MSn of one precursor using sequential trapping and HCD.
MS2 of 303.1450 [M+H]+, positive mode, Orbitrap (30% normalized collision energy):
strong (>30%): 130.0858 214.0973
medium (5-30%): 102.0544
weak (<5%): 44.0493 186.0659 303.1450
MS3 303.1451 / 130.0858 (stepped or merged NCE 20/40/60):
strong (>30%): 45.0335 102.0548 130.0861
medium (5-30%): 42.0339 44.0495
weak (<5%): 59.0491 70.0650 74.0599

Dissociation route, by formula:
C15H19N4O3+, minus C9H7N3O gives C6H12NO2+
1. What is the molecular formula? C15H18N4O3
2. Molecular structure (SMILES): COCC(=O)NCCCn1nc(-c2cccnc2)ccc1=O
